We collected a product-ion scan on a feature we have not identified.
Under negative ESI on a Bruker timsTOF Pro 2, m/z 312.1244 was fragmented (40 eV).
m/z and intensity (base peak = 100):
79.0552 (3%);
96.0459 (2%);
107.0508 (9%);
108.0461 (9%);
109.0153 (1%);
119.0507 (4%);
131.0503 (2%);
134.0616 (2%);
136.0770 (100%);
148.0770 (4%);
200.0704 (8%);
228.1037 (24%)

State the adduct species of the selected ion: [M-H]-
Elemental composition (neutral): C18H19NO4
Elucidated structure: c1cc(C(=O)O)ccc1CCC(=O)N1CCCC1c1ccco1
